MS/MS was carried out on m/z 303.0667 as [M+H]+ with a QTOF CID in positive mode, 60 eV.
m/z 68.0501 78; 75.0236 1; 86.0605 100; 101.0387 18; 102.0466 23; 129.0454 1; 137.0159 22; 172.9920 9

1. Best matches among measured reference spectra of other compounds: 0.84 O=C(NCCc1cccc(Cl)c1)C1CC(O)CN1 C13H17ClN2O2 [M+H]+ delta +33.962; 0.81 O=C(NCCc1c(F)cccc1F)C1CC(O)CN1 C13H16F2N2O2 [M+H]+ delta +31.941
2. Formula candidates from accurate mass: C7H13F3N6S2 (-0.3 ppm), C20H6N4 (+0.6 ppm), C13H16Cl2N2O2 (+1.8 ppm), C11H12ClF5N2 (-4.9 ppm), C14H19ClOS2 (+9.4 ppm); 66 CHNOPSFCl formulas within 10 ppm
3. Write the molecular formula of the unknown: C13H16Cl2N2O2
4. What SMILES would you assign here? O=C(NCCc1cccc(Cl)c1Cl)C1CC(O)CN1
